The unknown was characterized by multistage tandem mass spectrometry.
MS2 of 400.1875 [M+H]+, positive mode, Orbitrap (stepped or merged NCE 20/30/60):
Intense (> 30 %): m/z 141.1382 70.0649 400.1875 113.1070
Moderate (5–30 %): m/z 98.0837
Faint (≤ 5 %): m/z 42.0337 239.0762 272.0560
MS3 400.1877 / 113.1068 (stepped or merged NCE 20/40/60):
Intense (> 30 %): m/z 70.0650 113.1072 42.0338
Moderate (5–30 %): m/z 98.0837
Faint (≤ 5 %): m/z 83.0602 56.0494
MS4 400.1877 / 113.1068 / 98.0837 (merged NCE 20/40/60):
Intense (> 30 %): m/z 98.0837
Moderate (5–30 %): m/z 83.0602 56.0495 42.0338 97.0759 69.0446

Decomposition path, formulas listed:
C22H30N3S2+, minus C16H17NS2 gives C6H13N2+, minus CH3 gives C5H10N2+
FORMULA	C22H29N3S2
SMILES	CCSc1ccc2c(c1)N(CCCN1CCN(C)CC1)c1ccccc1S2
NAME	thiethylperazine
